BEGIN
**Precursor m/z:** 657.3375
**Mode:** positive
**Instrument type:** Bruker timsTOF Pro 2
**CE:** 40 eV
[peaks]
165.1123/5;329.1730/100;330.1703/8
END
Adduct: [2M+H]+
Formula: C16H20N6O2
